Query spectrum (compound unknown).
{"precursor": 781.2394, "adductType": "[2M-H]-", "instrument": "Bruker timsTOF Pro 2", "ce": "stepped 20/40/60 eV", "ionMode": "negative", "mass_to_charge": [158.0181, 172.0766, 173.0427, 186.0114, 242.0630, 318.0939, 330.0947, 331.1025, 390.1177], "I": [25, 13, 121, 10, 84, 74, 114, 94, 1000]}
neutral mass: 391.1231
precursor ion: C40H37F4N2O10-
fragments: 330.0947 C18H14F2NO3-; 242.0630 C11H10F2NO3-
formula: C20H19F2NO5
smiles: COc1cc(C(=O)N2C(C(=O)O)CCC2c2ccccc2)ccc1OC(F)F
